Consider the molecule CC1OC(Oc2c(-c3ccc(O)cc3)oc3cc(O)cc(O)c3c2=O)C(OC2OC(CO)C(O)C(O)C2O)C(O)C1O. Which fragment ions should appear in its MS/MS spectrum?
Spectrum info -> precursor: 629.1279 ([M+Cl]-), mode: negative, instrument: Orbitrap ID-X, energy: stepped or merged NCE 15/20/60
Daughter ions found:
'227.0338','18'; '255.0287','50'; '284.0316','100'; '285.0393','16'; '593.1498','12'
